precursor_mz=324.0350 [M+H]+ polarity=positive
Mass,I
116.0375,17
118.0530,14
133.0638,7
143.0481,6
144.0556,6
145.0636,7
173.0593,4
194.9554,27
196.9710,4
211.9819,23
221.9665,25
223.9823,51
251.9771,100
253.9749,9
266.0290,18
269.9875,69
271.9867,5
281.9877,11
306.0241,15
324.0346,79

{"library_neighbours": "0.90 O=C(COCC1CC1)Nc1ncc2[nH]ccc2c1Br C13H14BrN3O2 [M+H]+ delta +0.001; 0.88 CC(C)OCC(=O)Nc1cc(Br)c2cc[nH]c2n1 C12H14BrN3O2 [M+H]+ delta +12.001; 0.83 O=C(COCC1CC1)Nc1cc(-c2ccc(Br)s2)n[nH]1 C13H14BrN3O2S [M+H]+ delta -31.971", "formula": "C13H14BrN3O2", "fragments": "269.9875 C9H9BrN3O2+; 266.0290 C11H13BrN3+; 251.9771 C9H7BrN3O+; 223.9823 C8H7BrN3+; 221.9665 C8H5BrN3+; 211.9819 C7H7BrN3+; 194.9554 C7H4BrN2+; 116.0375 C7H4N2+", "groups": "amide, pyridine, aryl bromide", "smiles": "O=C(COCC1CC1)Nc1cc(Br)c2cc[nH]c2n1", "instrument": "Bruker timsTOF Pro 2", "collision_energy": "20/40/60 eV combined", "ccs": "168.7"}
